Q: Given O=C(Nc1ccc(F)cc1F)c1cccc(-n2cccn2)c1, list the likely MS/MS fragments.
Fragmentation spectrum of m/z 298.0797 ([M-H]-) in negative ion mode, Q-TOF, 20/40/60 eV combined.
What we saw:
+++ over 30%: 278.0743 [C16H9FN3O-],251.0634 | ++ 5 to 30%: 298.0808 [C16H10F2N3O-],258.0679 [C16H8N3O-],211.0442 [C13H6FNO-],207.0569,141.0457 [C9H5N2-],136.0204 [C7H3FNO-] | + up to 5%: 227.0624,183.0486 [C12H6FN-],89.0038,87.0116 [C6HN-]
Ion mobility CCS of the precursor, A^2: 167.5
